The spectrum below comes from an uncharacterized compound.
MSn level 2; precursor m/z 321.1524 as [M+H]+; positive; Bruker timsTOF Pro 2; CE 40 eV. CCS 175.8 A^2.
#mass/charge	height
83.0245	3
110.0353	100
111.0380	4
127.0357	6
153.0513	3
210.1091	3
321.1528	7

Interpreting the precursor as [M+H]+ gives M = 321.1524 - 1.0073, i.e. 320.1451 Da.
How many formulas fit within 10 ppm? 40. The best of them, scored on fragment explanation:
C16H18F2N4O +0.8 ppm, 97%
C13H19F3N4O2 -2.8 ppm, 97%
C13H22F2N4OS -9.7 ppm, 97%
Coverage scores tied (C16H18F2N4O, C13H19F3N4O2); formula set to C16H18F2N4O (+0.8 ppm, RDBE 9).
My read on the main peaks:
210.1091 C12H14F2N+, loss of C4H5N3O
153.0513 C9H7F2+, loss of C7H12N4O
127.0357 C7H5F2+, loss of C9H14N4O
110.0353 C4H4N3O+, loss of C12H15F2N
All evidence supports C16H18F2N4O with the connectivity Cn1cnc(C(=O)N2CCC(Cc3cc(F)ccc3F)CC2)n1.
